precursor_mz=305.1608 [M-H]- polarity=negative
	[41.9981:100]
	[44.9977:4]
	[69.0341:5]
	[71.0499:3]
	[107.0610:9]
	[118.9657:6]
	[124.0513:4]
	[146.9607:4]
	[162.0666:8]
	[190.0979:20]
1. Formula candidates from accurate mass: C10H22F4N4O2 (+0.6 ppm), C14H26O7 (+0.7 ppm), C15H30O2S2 (-2.1 ppm), C15H22N4O3 (-3.6 ppm), C13H21F3N4O (+4.3 ppm); 9 CHNOPSFCl formulas within 5 ppm
2. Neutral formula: C15H22N4O3
3. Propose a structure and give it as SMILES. Cc1cc(=O)[nH]c(N2CCCC(NC(=O)OCC3CC3)C2)n1
4. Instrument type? Orbitrap ID-X
5. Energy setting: NCE 60%
